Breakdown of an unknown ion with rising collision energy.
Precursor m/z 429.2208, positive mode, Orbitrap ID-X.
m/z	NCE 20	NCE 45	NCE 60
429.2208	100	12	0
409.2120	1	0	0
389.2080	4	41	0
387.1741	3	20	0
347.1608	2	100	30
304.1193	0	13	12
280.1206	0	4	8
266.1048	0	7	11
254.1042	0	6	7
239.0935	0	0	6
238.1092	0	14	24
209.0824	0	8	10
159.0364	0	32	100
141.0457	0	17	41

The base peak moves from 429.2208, C22H27F2N6O+, at the lowest energy to 159.0364, C6H5F2N2O+, at the highest.
ADDUCT: [M+H]+
FORMULA: C22H26F2N6O
SMILES: CC(C)n1c(N2CC3CN(C(=O)c4cn(C)nc4C(F)F)CC3C2)nc2ccccc21
